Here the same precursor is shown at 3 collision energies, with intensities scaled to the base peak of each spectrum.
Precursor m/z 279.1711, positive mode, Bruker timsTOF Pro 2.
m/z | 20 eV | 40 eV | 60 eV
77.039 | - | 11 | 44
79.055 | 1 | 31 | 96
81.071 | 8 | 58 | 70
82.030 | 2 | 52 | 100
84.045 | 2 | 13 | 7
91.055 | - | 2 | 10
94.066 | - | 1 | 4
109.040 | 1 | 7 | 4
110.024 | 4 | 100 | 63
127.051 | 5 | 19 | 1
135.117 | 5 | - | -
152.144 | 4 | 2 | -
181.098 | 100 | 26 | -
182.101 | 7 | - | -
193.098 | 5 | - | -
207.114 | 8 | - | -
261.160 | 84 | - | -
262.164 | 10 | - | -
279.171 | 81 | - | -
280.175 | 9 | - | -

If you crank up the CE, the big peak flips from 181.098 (C9H13N2O2+) to 82.030 (C4H4NO+).
Adduct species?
[M+H]+
Which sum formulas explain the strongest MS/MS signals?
261.160 C15H21N2O2+, 181.098 C9H13N2O2+, 127.051 C5H7N2O2+, 110.024 C5H4NO2+, 84.045 C4H6NO+, 82.030 C4H4NO+, 81.071 C6H9+, 79.055 C6H7+
What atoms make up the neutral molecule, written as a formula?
C15H22N2O3
Structural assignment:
C1N(C(=O)c2cc(C)no2)CC2(CCCC2)OC1(C)C
